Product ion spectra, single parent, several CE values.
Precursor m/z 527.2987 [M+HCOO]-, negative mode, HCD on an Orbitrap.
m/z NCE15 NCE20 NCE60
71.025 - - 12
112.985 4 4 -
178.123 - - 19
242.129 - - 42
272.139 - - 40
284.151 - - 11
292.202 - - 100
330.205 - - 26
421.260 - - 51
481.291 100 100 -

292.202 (C16H26N3O2-) becomes the base peak at high energy, while 481.291 (C26H37N6O3-) holds that role at low energy.
{"fragments": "481.291 C26H37N6O3-; 421.260 C25H33N4O2-; 292.202 C16H26N3O2-; 272.139 C15H18N3O2-; 242.129 C14H16N3O-; 178.123 C11H16NO-; 71.025 C2H3N2O-", "formula": "C26H38N6O3", "smiles": "NC(=O)C(Cc1ccccc1)NC(=O)C(CCCN=C(N)N)NC(=O)C12CC3CC(CC(C3)C1)C2"}
